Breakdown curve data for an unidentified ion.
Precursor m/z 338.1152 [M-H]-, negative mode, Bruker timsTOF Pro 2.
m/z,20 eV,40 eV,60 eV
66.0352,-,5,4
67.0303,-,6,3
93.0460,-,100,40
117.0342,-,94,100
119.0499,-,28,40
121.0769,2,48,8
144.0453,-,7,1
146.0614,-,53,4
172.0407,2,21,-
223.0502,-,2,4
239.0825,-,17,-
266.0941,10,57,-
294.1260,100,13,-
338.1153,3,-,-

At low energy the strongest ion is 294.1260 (C17H16N3O2-), but at high energy 117.0342 (C8H5O-) outgrows it.
Question: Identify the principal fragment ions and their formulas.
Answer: 294.1260 C17H16N3O2-; 266.0941 C15H12N3O2-; 172.0407 C10H6NO2-; 146.0614 C9H8NO-; 121.0769 C7H9N2-; 119.0499 C8H7O-; 117.0342 C8H5O-; 93.0460 C5H5N2-
Question: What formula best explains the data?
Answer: C18H17N3O4
Question: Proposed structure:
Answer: c12ccccc1c(CNC(=O)c1cnn(C3CCC3)c1)c(C(=O)O)o2
